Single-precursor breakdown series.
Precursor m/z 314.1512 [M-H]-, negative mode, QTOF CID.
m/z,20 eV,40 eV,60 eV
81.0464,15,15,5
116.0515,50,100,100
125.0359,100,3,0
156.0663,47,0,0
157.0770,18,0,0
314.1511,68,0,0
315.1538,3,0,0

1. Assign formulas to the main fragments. 157.0770 C10H9N2-; 156.0663 C7H10NO3-; 81.0464 C4H5N2-
2. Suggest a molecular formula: C17H21N3O3
3. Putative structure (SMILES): C(=O)(NCC1(O)CCOCC1)c1cc(C)n(-c2ccccc2)n1
